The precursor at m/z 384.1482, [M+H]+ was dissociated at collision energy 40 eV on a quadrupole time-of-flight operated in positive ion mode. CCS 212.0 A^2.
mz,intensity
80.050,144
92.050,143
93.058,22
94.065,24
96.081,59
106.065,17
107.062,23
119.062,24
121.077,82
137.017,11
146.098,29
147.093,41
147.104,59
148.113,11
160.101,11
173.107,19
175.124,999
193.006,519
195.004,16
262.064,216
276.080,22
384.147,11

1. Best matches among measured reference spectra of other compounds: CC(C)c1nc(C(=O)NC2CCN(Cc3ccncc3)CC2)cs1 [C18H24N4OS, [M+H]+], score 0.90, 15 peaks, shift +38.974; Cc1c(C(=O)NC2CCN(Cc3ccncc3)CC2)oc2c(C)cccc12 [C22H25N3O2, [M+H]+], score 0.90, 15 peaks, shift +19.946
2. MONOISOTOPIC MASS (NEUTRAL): 383.1401
3. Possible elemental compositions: C16H19F2N5O4 (+1.1 ppm), C21H22ClN3O2 (+2.3 ppm), C14H18F5N5O2 (+7.5 ppm), C19H21ClF3N3 (+8.6 ppm); 97 CHNOPSFCl formulas within 10 ppm
4. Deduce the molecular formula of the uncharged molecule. C21H22ClN3O2
5. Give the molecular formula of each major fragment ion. 193.006 C10H6ClO2+; 175.124 C11H15N2+; 147.104 C10H13N+; 147.093 C9H11N2+; 121.077 C7H9N2+; 96.081 C6H10N+; 92.050 C6H6N+; 80.050 C5H6N+
6. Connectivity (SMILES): Cc1c(C(=O)NC2CCN(Cc3ccncc3)CC2)oc2ccc(Cl)cc12
